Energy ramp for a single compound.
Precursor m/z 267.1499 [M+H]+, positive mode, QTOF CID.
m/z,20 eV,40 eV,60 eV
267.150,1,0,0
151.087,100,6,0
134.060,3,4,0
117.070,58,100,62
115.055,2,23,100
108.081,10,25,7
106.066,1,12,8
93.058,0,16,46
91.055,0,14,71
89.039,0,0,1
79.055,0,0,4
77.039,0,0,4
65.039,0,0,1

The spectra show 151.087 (C8H11N2O+) as the strongest signal at low energy, with 115.055 (C9H7+) taking its place at high energy.
1. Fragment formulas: 151.087 C8H11N2O+; 117.070 C9H9+; 115.055 C9H7+; 108.081 C7H10N+; 106.066 C7H8N+; 93.058 C6H7N+; 91.055 C7H7+
2. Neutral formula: C17H18N2O
3. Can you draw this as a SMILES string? Cc1ccc(NC(=O)NC2CCc3ccccc32)cc1
